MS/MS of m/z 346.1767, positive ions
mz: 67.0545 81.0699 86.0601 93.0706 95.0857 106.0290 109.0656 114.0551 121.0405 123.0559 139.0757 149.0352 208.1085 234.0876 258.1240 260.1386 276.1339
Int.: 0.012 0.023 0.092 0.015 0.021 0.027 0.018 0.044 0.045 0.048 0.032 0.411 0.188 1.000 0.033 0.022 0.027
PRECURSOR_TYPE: [M+H]+. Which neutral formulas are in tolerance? C18H23N3O4 (+1.6 ppm), C14H30F2NO2PS (-2.5 ppm), C15H30ClF2NOS (-3.0 ppm), C18H26ClF2NO (+6.7 ppm), C16H22F3N3O2 (+8.7 ppm); 47 CHNOPSFCl formulas within 10 ppm. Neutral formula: C18H23N3O4. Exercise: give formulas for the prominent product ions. 234.0876 C11H12N3O3+; 208.1085 C10H14N3O2+; 149.0352 C7H5N2O2+. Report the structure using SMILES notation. O=C(Nc1ccc(C(=O)N2CCOCC2)cn1)C1CCOC1C1CC1. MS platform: Bruker timsTOF Pro 2. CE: 40 eV. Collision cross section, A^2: 191.6.
